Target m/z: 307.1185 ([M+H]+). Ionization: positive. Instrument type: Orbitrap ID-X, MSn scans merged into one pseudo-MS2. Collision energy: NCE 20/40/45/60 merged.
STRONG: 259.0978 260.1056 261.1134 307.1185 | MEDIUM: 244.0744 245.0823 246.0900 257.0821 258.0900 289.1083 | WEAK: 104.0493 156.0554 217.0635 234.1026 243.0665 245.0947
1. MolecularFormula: C17H14N4O2
2. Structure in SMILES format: Cc1ccc(C(=O)O)cc1Nc1nccc(-c2cccnc2)n1
